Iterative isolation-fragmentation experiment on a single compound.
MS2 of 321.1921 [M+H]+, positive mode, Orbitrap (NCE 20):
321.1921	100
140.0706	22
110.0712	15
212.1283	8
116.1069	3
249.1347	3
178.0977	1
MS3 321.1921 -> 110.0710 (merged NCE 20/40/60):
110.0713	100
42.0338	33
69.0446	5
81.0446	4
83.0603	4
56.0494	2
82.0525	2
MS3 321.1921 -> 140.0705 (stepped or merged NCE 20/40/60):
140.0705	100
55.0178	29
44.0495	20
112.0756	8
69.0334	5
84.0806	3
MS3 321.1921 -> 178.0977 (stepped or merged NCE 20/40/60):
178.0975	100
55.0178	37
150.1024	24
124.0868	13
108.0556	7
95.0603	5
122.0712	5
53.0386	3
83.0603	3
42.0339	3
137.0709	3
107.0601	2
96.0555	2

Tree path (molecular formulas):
C16H25N4O3+ -(C11H17NO3)-> C5H8N3+
C16H25N4O3+ -(C9H15N3O)-> C7H10NO2+
C16H25N4O3+ -(C7H13NO2)-> C9H12N3O+
{"formula": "C16H24N4O3", "smiles": "Cn1cc(N2CC(C(=O)N3CCOCC3(C)C)CCC2=O)cn1"}
